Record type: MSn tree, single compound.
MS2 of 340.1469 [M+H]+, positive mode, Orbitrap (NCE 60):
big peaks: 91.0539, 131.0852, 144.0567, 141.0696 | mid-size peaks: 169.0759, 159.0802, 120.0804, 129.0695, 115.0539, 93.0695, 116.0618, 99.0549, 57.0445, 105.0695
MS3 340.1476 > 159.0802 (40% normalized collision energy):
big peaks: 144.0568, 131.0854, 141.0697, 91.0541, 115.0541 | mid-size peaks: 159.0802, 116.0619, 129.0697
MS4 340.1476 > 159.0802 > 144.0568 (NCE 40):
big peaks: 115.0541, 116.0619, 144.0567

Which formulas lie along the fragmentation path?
C19H22N3OS+ -(C8H11N3S)-> C11H11O+ -(CH3)-> C10H8O+
What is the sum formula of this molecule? C19H21N3OS. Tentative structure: Cc1ccc(C2CC2C(=O)NNC(=S)NCc2ccccc2)cc1.
